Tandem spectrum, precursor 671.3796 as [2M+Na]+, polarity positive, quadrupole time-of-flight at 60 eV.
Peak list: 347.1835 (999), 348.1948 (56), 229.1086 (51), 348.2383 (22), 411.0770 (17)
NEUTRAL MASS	324.1950
FRAGMENTS	347.1835 C19H24N4NaO+; 229.1086 C12H13N4O+
FORMULA	C19H24N4O
SMILES	CN1CCN(C(=O)C2(c3ccccc3)CC2)CC1c1nccn1C
NAME	1-methyl-2-(1-methyl-1H-imidazol-2-yl)-4-(1-phenylcyclopropanecarbonyl)piperazine
